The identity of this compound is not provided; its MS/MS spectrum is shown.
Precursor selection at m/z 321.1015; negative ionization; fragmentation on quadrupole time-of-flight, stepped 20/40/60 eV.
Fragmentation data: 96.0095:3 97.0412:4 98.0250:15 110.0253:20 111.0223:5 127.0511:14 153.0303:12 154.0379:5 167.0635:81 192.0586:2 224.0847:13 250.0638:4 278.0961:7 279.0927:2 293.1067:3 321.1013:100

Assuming [M-H]-, subtracting the adduct gives 321.1015 + 1.0073 = 322.1088 Da for the neutral.
formula_candidates=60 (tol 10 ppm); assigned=C16H19ClN2O3; error=+1.1 ppm; rdbe=8
Product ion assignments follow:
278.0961 C15H17ClNO2-, loss of isocyanic acid (CHNO)
250.0638 C13H13ClNO2-, loss of C3H5NO
224.0847 C12H15ClNO-, loss of C4H3NO2
167.0635 C10H12Cl-, loss of C6H6N2O3
154.0379 C6H6N2O3-, loss of C10H12Cl
153.0303 C6H5N2O3-, loss of C10H13Cl
127.0511 C5H7N2O2-, loss of C11H11ClO
110.0253 C5H4NO2-, loss of C11H14ClNO
98.0250 C4H4NO2-, loss of C12H14ClNO
Structural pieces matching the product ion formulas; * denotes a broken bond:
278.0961 *CC1(O*)CN(C(=O)C(c2cccc(Cl)c2)C(C)C)C1
167.0635 *C(c1cccc(Cl)c1)C(C)C
154.0379 *C(=O)N1CC2(CNC(=O)O2)C1
153.0303 *C(=O)N1CC2(CNC(=O)O2)C1
Taken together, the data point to CC(C)C(C(=O)N1CC2(CNC(=O)O2)C1)c1cccc(Cl)c1 (C16H19ClN2O3).
Chiral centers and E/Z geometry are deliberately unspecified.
